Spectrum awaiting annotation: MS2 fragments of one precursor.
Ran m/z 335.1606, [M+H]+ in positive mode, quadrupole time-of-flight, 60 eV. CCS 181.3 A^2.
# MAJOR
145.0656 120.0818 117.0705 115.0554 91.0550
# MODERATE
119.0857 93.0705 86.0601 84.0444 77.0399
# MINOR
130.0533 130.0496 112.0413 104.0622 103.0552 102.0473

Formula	C17H22N2O5
Smiles	CC(=O)NC(CC(=O)N1CCOCC1C(=O)O)c1ccc(C)cc1
